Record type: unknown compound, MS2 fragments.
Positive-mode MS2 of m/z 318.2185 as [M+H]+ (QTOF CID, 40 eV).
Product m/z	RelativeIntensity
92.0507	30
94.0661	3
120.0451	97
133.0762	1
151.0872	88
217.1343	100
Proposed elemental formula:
C18H27N3O2
Substructures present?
amide; methoxy; tertiary amine; pyridine; pyrrolidine
What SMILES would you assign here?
COC1CCN(C2CCCC2N(C)C(=O)c2cncc(C)c2)C1
